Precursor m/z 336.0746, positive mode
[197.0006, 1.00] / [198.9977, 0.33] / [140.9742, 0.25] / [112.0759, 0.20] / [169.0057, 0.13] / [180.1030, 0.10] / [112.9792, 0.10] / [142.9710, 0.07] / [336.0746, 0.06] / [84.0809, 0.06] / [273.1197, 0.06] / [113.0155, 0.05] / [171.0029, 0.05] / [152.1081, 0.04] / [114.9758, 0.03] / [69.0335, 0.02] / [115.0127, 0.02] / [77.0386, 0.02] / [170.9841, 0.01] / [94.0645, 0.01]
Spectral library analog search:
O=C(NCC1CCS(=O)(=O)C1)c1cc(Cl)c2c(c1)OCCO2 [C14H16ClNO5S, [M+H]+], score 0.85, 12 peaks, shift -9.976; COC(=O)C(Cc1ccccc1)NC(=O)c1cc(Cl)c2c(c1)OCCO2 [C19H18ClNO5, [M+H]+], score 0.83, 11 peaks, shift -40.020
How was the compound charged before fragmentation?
[M+H]+
Molecular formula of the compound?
C15H14ClN3O4
Q: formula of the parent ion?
C15H15ClN3O4+
Best-matching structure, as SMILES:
O=C(c1cc(Cl)c2c(c1)OCCO2)N1CCCC1c1ncon1
MS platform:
Bruker timsTOF Pro 2
Collision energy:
stepped 20/40/60 eV
CCS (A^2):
174.9
